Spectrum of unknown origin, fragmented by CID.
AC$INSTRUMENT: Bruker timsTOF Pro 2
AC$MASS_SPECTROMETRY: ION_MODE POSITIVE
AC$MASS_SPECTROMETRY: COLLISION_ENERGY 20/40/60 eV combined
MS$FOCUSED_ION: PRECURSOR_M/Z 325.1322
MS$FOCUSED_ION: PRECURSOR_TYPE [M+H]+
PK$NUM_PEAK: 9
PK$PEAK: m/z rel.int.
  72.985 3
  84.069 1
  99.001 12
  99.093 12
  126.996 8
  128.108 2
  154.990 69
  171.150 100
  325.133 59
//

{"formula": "C16H21ClN2O3", "smiles": "O=C(c1ccc(Cl)cc1O)N1CCN(CC2CCOC2)CC1"}
